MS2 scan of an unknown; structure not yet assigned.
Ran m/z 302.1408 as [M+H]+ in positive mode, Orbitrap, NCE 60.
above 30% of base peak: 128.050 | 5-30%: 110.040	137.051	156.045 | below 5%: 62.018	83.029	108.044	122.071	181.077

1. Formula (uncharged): C15H16FN5O
2. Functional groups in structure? amide, aniline nitrogen, pyridine, piperazine, pyrimidine, aryl fluoride
3. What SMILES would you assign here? c1(N2CCN(C(=O)c3ncc(F)cc3C)CC2)ncccn1
